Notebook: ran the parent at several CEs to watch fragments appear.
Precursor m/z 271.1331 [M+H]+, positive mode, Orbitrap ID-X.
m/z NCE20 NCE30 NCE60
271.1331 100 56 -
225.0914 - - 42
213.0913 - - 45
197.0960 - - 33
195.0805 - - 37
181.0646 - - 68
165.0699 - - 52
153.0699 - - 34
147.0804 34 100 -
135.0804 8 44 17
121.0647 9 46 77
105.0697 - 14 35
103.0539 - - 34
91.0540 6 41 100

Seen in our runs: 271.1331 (C17H19O3+) tops the low-energy scan, 91.0540 (C7H7+) tops the high-energy scan.
Q: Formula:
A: C17H18O3
Q: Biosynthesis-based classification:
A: Shikimates and Phenylpropanoids; Stilbenoids; Monomeric stilbenes
Q: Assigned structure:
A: COc1ccc(C=Cc2cc(OC)cc(OC)c2)cc1
